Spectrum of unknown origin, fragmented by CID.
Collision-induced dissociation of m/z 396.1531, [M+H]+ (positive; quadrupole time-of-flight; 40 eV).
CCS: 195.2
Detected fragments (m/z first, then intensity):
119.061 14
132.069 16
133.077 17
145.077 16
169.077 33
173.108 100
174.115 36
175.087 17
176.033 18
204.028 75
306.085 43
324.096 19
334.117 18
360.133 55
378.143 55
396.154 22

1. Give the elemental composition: C19H20F3N3O3
2. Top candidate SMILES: FC(F)(F)COc1cc(C(=O)Nc2ccccc2N2CCC(O)CC2)ccn1
